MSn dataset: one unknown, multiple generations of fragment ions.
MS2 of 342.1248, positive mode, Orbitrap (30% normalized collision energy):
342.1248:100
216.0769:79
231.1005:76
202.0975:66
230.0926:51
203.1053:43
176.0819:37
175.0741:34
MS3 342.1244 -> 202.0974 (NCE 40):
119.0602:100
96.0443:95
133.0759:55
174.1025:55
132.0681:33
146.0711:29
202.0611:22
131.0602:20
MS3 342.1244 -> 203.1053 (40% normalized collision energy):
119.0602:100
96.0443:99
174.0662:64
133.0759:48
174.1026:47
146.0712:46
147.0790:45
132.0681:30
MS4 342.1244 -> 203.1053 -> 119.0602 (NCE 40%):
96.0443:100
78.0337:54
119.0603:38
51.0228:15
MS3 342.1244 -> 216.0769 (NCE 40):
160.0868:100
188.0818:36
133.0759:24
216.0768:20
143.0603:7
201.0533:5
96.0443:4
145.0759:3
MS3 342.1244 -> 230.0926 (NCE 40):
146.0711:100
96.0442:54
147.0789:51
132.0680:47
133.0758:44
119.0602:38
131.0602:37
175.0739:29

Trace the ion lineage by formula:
C18H17FN3O3+ -(C7H5FO2)-> C11H12N3O+
C18H17FN3O3+ -(C7H4FO2)-> C11H13N3O+ -(C4H6NO)-> C7H7N2+
C18H17FN3O3+ -(C7H7FO)-> C11H10N3O2+
C18H17FN3O3+ -(C6H5FO)-> C12H12N3O2+
ADDUCT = [M+H]+
FORMULA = C18H16FN3O3
SMILES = Cc1nc2ccccn2c(=O)c1NC(=O)C(C)Oc1ccccc1F
